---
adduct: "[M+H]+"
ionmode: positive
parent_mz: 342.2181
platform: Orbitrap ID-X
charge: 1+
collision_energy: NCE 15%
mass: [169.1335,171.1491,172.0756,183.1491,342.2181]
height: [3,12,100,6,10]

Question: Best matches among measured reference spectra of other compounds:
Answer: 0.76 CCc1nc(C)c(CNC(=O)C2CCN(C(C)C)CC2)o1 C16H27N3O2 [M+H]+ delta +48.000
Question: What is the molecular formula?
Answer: C20H27N3O2
Question: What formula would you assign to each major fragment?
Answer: 183.1491 C10H19N2O+; 172.0756 C11H10NO+; 171.1491 C9H19N2O+; 169.1335 C9H17N2O+
Question: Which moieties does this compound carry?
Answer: tertiary amine; benzene ring; piperazine
Question: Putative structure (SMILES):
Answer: Cc1nc(-c2ccccc2)oc1CN1CCN(CC2CCCO2)CC1
